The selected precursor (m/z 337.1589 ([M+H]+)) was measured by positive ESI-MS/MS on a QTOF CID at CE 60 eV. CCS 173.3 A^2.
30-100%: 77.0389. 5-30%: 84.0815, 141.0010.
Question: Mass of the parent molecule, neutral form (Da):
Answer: 336.1508
Question: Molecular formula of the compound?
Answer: C17H24N2O3S
Question: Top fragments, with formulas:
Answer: 141.0010 C6H5O2S+, 84.0815 C5H10N+, 77.0389 C6H5+
Question: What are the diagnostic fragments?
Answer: 84.0815 = tetrahydropyridinium (piperidine type), 77.0389 = phenyl
Question: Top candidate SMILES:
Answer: O=C(C1CCCCN1S(=O)(=O)c1ccccc1)N1CCCCC1
